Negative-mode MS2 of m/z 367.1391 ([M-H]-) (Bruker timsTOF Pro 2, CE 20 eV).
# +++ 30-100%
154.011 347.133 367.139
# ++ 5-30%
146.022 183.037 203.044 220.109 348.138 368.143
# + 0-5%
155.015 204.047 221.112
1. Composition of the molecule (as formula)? C17H19F3N4O2
2. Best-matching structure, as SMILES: Cc1nn(C)c(C)c1CCC(=O)NCC(=O)Nc1ccc(F)c(F)c1F
3. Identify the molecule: N-{[(2,3,4-trifluorophenyl)carbamoyl]methyl}-3-(1,3,5-trimethyl-1H-pyrazol-4-yl)propanamide
